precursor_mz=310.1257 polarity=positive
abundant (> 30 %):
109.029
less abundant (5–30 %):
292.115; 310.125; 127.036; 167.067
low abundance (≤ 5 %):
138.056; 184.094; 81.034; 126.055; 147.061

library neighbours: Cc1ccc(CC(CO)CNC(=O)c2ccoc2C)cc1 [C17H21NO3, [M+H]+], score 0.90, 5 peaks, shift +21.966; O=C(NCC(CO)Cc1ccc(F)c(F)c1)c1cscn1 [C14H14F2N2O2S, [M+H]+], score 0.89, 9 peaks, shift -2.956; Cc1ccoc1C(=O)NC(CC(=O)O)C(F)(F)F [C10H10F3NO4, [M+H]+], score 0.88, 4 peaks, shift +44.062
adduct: [M+H]+
candidate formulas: C11H23N3O3S2 (+1.1 ppm), C7H19F3N5O3P (+2.1 ppm), C16H17F2NO3 (+2.5 ppm), C19H16FNO2 (+6.2 ppm), C9H14F3N7O2 (+7.5 ppm); 33 CHNOPSFCl formulas within 10 ppm
formula: C16H17F2NO3
rdbe: 8
smiles: c1(CC(CO)CNC(=O)c2occc2C)ccc(F)c(F)c1
name: N-{2-[(3,4-difluorophenyl)methyl]-3-hydroxypropyl}-3-methylfuran-2-carboxamide
instrument: Bruker timsTOF Pro 2
collision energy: 20/40/60 eV combined
ccs: 166.7
